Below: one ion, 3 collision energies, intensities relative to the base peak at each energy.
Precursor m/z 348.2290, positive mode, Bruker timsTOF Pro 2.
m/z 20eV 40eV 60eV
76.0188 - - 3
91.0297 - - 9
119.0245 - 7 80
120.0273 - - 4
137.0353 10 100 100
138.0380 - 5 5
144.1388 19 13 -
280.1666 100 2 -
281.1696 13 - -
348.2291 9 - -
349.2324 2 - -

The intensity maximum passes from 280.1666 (C14H22N3O3+) at low energy to 137.0353 (C6H5N2O2+) at high energy.
Adduct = [M+H]+
Fragments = 280.1666 C14H22N3O3+; 144.1388 C8H18NO+; 137.0353 C6H5N2O2+; 119.0245 C6H3N2O+
Formula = C19H29N3O3
Smiles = CC(C)C1CN(C(=O)Nc2ccc(OC3CCCC3)nc2)CCCO1
